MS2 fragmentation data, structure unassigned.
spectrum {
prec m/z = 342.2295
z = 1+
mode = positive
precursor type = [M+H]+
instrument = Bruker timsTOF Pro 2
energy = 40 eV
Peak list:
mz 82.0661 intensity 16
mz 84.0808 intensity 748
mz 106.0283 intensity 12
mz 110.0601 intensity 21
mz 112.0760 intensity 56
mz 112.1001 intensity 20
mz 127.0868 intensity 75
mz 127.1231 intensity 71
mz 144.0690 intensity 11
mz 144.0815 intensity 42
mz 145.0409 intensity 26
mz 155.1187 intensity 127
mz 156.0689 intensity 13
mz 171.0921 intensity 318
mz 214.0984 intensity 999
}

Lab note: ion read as [M+H]+, so M = 342.2295 - 1.0073 = 341.2222 Da.
18 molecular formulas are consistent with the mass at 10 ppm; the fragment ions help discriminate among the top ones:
C11H29ClFN9 +1.1 ppm, 73%
C19H27N5O +1.9 ppm, 100%
C14H27F4N5 +5.8 ppm, 73%
Assigning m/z 155.1187 as C8H15N2O+ works for C19H27N5O; the same peak has no subformula in C14H27F4N5.
Fragment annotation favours C19H27N5O, with a +1.9 ppm error and RDBE of 9.
Interpretation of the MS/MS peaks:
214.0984 C12H12N3O+, loss of C7H16N2
171.0921 C11H11N2+, loss of C8H17N3O
155.1187 C8H15N2O+, loss of C11H13N3
127.1231 C7H15N2+, loss of C12H13N3O
127.0868 C6H11N2O+, loss of C13H17N3
112.0760 C6H10NO+, loss of C13H18N4
84.0808 C5H10N+, loss of C14H18N4O; tetrahydropyridinium (piperidine type)
Substructures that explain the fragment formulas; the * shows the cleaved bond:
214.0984 *C(=O)NC(C)c1cccc(-n2ccnc2)c1
171.0921 *C(C)c1cccc(-n2ccnc2)c1
155.1187 *C(=O)N1CCCC(N(C)C)C1
127.1231 *N1CCCC(N(C)C)C1
Final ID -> CC(NC(=O)N1CCCC(N(C)C)C1)c1cccc(-n2ccnc2)c1 | C19H27N5O
